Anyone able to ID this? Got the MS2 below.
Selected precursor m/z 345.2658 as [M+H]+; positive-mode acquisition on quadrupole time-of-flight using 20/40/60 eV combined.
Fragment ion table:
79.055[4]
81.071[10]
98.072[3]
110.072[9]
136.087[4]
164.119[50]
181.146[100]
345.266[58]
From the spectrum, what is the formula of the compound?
C20H32N4O
Any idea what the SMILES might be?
Cn1cnnc1CC1CCN(C(=O)CC(C2CCC2)C2CCC2)CC1
